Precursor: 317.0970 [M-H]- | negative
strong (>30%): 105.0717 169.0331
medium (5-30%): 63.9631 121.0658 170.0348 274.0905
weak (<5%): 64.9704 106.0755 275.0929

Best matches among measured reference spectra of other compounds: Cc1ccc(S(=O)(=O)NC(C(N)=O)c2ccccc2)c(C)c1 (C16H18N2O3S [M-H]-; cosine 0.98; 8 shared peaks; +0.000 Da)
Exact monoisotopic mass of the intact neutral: 318.1038
Formulas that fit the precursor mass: C8H20ClFN6O2S (+0.6 ppm), C16H18N2O3S (+1.5 ppm), C13H22ClF3OS (+3.4 ppm); 64 CHNOPSFCl formulas within 10 ppm
Predicted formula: C16H18N2O3S
Which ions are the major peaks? 274.0905 C15H16NO2S-; 169.0331 C8H9O2S-; 121.0658 C8H9O-; 105.0717 C8H9-; 63.9631 O2S-
Which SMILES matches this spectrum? Cc1ccc(C)c(S(=O)(=O)NC(C(N)=O)c2ccccc2)c1
Instrument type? Bruker timsTOF Pro 2
Energy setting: 40 eV
CCS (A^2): 170.5
